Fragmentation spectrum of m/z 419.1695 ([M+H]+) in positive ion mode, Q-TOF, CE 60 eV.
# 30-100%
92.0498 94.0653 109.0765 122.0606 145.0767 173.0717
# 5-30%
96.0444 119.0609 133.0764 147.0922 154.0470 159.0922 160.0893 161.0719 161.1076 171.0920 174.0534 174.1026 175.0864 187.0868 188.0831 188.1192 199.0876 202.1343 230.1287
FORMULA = C21H21F3N4O2
SMILES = c1cc(C)cn2c(=O)cc(CN(CC)CC(=O)Nc3ccccc3C(F)(F)F)nc12
